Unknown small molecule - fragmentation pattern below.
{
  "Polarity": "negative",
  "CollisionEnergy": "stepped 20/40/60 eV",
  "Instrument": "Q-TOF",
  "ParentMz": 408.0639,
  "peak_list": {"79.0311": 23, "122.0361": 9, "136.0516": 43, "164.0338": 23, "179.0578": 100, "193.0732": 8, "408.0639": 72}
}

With [M-H]- as the ion type, we get M = 408.0639 + 1.0073 = 409.0712.
Candidates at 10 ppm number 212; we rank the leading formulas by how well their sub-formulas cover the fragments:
C16H8F5N7O +0.3 ppm, 100%
C20H12FN3O6 +0.4 ppm, 100%
C17H17Cl2N5O3 +0.8 ppm, 100%
Fragment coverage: C17H17Cl2N5O3 equals C16H8F5N7O. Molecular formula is C17H17Cl2N5O3 (+0.8 ppm, RDBE 11).
Which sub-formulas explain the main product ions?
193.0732 C8H9N4O2-, loss of C9H7Cl2NO
179.0578 C7H7N4O2-, loss of C10H9Cl2NO
Compound: CC(NC(=O)Cn1cnc2c1c(=O)n(C)c(=O)n2C)c1ccc(Cl)cc1Cl; Formula: C17H17Cl2N5O3
